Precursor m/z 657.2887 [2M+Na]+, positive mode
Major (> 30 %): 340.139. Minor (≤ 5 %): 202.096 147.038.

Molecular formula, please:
C15H19N5O3
Which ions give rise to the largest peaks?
340.139 C15H19N5NaO3+
From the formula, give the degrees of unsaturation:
9
Substructure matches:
amide, methoxy, pyridine, pyrrolidine
Compound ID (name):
2-methoxy-4-[(2S,4R)-4-methoxy-2-(1H-1,2,4-triazol-5-yl)pyrrolidine-1-carbonyl]-6-methylpyridine
Tentative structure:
N1(C(=O)c2cc(C)nc(OC)c2)CC(OC)CC1c1ncn[nH]1
MS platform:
Bruker timsTOF Pro 2
CE:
60 eV
CCS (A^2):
258.1
